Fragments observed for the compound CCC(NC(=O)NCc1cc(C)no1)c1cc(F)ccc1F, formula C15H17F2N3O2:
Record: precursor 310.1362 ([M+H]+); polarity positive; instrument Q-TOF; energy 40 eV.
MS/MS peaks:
72.0448:5 96.0450:10 127.0361:100[C7H5F2+]
CCS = 168.7
